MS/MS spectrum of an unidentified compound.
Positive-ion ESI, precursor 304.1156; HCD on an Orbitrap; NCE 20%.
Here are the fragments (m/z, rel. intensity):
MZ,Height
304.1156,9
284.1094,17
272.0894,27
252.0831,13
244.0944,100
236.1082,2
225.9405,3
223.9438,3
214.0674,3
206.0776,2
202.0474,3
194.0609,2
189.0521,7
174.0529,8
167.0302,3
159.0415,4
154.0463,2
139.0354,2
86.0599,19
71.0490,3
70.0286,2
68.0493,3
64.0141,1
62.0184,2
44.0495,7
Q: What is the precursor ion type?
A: [M+H]+
Q: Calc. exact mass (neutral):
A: 303.1082
Q: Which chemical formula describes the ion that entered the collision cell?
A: C14H17F3NO3+
Q: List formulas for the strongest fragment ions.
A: 284.1094 C14H16F2NO3+; 272.0894 C13H13F3NO2+; 252.0831 C13H12F2NO2+; 244.0944 C12H13F3NO+; 189.0521 C9H8F3O+; 174.0529 C8H7F3N+; 86.0599 C4H8NO+; 44.0495 C2H6N+
Q: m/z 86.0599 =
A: C4H8NO+
Q: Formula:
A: C14H16F3NO3
Q: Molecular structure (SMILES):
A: COC(C(=O)NC1CC(O)C1)c1ccccc1C(F)(F)F
